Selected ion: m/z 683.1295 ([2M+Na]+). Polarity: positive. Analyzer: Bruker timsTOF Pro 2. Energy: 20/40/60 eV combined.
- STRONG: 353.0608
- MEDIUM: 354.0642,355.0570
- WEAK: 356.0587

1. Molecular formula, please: C13H18N2O4S2
2. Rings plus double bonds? 6
